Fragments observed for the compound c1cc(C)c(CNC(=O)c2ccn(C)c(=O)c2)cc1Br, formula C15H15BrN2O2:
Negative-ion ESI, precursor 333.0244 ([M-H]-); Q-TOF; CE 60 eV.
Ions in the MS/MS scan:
MAJOR, over 30%:
78.920 [Br-]
MODERATE, 5 to 30%:
80.051 [C5H6N-] 108.046 [C6H6NO-]
